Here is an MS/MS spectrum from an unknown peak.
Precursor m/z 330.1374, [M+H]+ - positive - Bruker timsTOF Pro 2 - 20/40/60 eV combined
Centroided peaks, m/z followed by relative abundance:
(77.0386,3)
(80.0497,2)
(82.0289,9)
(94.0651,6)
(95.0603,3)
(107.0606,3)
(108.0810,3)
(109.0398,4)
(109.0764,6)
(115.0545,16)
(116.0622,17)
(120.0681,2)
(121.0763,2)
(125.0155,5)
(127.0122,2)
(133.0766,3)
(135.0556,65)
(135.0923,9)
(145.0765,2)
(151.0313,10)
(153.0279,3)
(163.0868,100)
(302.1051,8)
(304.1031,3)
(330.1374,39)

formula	C18H20ClN3O
smiles	c1cc(Cl)ccc1C1CC1NC(=O)c1cn(C)nc1C1CCC1
